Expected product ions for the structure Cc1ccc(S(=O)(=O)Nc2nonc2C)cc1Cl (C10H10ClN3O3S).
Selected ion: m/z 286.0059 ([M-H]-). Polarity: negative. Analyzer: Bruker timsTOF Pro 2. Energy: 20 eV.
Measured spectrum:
125.016;5 [C7H6Cl-],
188.978;100 [C7H6ClO2S-],
204.973;6,
228.985;5,
244.980;7,
286.007;6 [C10H9ClN3O3S-]
CCS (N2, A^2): 160.0
